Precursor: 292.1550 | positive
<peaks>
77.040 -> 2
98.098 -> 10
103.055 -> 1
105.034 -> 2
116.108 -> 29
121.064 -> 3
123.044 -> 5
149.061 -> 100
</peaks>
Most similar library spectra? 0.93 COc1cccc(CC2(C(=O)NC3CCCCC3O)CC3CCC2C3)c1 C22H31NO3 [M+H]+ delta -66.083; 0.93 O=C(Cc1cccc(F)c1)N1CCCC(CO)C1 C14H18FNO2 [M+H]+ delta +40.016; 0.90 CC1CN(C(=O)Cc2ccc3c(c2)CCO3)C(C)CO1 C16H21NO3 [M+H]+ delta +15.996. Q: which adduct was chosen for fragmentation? [M+H]+. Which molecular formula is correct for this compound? C16H21NO4. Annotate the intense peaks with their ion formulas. 149.061 C9H9O2+; 123.044 C7H7O2+; 121.064 C8H9O+; 116.108 C6H14NO+; 98.098 C6H12N+. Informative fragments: 77.040 = phenyl. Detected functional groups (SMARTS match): amide, alcohol, benzene ring, piperidine. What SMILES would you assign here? c12ccc(CC(=O)N3CCC(CO)CC3)cc1OCCO2. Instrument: Bruker timsTOF Pro 2. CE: 40 eV. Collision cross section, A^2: 170.3.
